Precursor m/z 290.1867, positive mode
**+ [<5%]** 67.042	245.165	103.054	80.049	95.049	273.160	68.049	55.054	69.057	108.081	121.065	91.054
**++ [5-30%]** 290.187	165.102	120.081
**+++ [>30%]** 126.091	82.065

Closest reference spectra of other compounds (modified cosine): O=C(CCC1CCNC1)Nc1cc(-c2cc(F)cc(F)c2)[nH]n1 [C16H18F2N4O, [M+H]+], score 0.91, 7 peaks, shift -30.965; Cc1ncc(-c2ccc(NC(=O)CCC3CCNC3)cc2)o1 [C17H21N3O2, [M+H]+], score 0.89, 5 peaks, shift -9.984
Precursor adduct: [M+H]+
What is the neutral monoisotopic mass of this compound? 289.1790
Formula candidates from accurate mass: C9H23N9S (-1.0 ppm), C16H23N3O2 (+1.4 ppm), C13H24FN3O3 (-2.6 ppm), C14H28NO3P (-4.3 ppm), C15H28ClNO2 (-5.0 ppm); 6 CHNOPSFCl formulas within 5 ppm
What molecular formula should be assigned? C16H23N3O2
Any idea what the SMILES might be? NC(=O)C(Cc1ccccc1)NC(=O)CCC1CCNC1
Instrument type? Orbitrap ID-X, MSn scans merged into one pseudo-MS2
Which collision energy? stepped or merged NCE 20/30/40/60
